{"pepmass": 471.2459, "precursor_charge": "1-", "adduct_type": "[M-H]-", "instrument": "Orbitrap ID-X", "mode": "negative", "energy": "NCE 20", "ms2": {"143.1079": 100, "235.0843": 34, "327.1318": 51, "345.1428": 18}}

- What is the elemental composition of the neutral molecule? C21H36N4O8
- Identify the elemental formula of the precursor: C21H35N4O8-
- Which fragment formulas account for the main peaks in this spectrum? 327.1318 C13H19N4O6-, 235.0843 C10H11N4O3-, 143.1079 C8H15O2-
- RDB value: 6
- Functional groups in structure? carboxylic acid, ester, amide, alcohol, methoxy, guanidine
- Structure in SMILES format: CCCCCCCC(=O)OCC(O)C(OC)C1OC(C(=O)O)=CC(N=C(N)N)C1NC(C)=O
- Which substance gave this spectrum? Laninamivir octanoate
